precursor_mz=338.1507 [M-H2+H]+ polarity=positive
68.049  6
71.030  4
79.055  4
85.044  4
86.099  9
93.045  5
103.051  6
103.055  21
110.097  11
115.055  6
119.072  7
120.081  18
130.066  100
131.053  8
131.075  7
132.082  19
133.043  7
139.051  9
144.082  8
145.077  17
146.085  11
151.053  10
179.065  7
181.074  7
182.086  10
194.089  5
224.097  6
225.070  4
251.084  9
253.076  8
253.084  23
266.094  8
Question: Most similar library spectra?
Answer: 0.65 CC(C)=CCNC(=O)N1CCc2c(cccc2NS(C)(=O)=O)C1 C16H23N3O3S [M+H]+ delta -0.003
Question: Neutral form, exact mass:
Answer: 339.1583
Question: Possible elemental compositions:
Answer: C12H27ClN5O2P (0.0 ppm), C11H23ClFN7O2 (+1.5 ppm), C19H21N3O3 (+2.3 ppm), C15H25F3NO2P (+4.6 ppm), C14H27F2N3S2 (-7.0 ppm); 44 CHNOPSFCl formulas within 10 ppm
Question: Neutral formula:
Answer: C19H21N3O3
Question: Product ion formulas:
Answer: 132.082 C9H10N+; 130.066 C9H8N+; 103.055 C8H7+
Question: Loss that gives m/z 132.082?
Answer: C10H10N2O3
Question: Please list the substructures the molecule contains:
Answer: ester; amide; benzene ring; pyridine
Question: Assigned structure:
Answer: CCOC(=O)c1ccc(N2CCc3c(cccc3NC(C)=O)C2)nc1
Question: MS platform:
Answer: Bruker timsTOF Pro 2
Question: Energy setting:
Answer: 60 eV
